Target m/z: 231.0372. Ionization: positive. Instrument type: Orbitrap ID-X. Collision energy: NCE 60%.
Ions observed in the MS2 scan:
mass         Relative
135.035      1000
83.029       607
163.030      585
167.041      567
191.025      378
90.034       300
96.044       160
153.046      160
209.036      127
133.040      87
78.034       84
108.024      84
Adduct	[M+H]+
Candidate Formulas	C7H16ClO2PS (+0.9 ppm), C9H5F3N2O2 (-1.7 ppm), C6H12ClFN2O2S (+3.1 ppm), C10H9F2O2P (-3.9 ppm), C11H9ClF2O (-4.7 ppm); 11 CHNOPSFCl formulas within 5 ppm
Formula	C9H5F3N2O2
Fragments	191.025 C9H4FN2O2+, 167.041 C8H5F2N2+, 163.030 C8H4FN2O+
Groups	carboxylic acid, pyridine, imidazole, trifluoromethyl
Smiles	O=C(O)c1c(C(F)(F)F)nc2ccccn12
Name	2-(trifluoromethyl)imidazo[1,2-a]pyridine-3-carboxylic acid
